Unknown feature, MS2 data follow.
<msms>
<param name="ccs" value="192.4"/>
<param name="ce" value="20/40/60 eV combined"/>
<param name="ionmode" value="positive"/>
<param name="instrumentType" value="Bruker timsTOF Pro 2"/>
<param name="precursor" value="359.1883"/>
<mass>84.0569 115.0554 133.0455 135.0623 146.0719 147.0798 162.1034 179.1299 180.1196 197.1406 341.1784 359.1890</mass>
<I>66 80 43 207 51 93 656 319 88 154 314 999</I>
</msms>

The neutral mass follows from [M+H]+ as 359.1883 - 1.0073 = 358.1810 Da.
Entry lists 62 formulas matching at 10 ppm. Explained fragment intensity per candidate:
C19H23FN4O2 +1.4 ppm, 100%
C16H24F2N4O3 -1.7 ppm, 100%
C12H20F2N10O +5.8 ppm, 100%
Peak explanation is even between C19H23FN4O2 and C16H24F2N4O3. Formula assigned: C19H23FN4O2 (+1.4 ppm, RDBE 10).
Fragment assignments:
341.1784 C19H22FN4O+, loss of water (H2O)
180.1196 C11H15FN+, loss of C8H9N3O2
147.0798 C10H11O+, loss of C9H13FN4O
135.0623 C9H8F+, loss of C10H16N4O2
133.0455 C9H6F+, loss of C10H18N4O2
84.0569 C3H6N3+, loss of C16H18FNO2
Rough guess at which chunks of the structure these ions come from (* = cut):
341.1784 *C1CC(c2nncn2C)CC1CNC(=O)CC=Cc1ccc(F)cc1
147.0798 *C(=O)CC=Cc1ccc(*)cc1
135.0623 *CC=Cc1ccc(F)cc1
133.0455 *CC=Cc1ccc(F)cc1
With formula C19H23FN4O2, the structure that explains the spectrum is Cn1cnnc1C1CC(O)C(CNC(=O)CC=Cc2ccc(F)cc2)C1.
